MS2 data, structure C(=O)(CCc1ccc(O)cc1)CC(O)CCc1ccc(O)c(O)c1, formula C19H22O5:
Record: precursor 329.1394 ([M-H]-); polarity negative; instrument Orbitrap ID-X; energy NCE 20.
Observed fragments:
BEGIN PEAKS
    109.030|5
    121.030|6
    149.061|16
    163.077|6
    165.056|88
    179.071|100
    223.097|3
    311.127|5
    329.138|96
END PEAKS
